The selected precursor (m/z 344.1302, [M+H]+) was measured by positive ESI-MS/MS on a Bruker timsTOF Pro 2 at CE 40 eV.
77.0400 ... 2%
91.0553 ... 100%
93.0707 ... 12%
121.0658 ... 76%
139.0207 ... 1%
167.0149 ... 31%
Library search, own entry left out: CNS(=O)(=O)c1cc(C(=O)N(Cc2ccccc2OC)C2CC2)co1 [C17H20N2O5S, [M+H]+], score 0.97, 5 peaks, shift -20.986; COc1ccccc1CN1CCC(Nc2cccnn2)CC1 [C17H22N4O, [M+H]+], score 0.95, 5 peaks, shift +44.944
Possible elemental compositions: C19H18FNO4 (+2.7 ppm), C9H16F3N7O4 (+3.9 ppm), C14H19ClFN5O2 (+5.2 ppm), C16H18N5O2P (+9.1 ppm), C8H19F5N5O2P (+9.5 ppm); 66 CHNOPSFCl formulas within 10 ppm
What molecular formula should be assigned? C19H18FNO4
Major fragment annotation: 167.0149 C8H4FO3+
Connectivity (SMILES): COc1ccccc1CN(C(=O)c1ccc(C(=O)O)cc1F)C1CC1
